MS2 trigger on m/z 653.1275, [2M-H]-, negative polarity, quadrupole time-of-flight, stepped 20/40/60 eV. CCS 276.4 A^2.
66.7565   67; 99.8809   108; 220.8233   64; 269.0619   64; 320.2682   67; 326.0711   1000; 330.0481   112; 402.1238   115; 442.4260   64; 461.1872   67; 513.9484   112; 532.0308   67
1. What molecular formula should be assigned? C16H13N3O3S
2. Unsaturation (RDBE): 12
